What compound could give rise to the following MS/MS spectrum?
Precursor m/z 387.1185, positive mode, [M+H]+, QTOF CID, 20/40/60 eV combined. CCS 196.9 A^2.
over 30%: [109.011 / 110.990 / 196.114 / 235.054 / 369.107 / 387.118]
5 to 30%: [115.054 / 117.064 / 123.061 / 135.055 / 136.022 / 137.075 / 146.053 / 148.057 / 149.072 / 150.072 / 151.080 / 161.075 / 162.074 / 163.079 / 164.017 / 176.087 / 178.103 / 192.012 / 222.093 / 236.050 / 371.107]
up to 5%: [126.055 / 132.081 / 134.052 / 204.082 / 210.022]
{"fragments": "369.107 C20H18FN2O2S+; 196.114 C11H15FNO+; 178.103 C11H13FN+", "formula": "C20H19FN2O3S", "groups": "amide; benzene ring; morpholine; thiophene; aryl fluoride", "name": "1-[2-(4-fluoro-3-methylphenyl)morpholin-4-yl]-2-[2-(thiophen-2-yl)-1,3-oxazol-4-yl]ethan-1-one", "smiles": "Cc1cc(C2CN(C(=O)Cc3coc(-c4cccs4)n3)CCO2)ccc1F"}
